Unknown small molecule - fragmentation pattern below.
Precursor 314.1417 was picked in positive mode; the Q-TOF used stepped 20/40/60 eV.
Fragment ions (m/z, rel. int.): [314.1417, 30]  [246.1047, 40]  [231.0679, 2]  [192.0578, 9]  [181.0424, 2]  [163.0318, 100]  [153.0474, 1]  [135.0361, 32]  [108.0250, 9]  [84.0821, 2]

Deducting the [M+H]+ adduct from the precursor gives 314.1417 - 1.0073 = 313.1344 Da.
formula_candidates=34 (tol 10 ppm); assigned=C16H16FN5O; error=+1.7 ppm; rdbe=11
Peak-by-peak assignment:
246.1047 C13H13FN3O+, loss of C3H4N2
192.0578 C9H7FN3O+, loss of C7H10N2
163.0318 C8H4FN2O+, loss of C8H13N3
135.0361 C7H4FN2+, loss of C9H13N3O
The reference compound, c1nc2c(C(=O)N3CCCC(n4ccnc4)C3)cc(F)cc2[nH]1, has the formula C16H16FN5O.
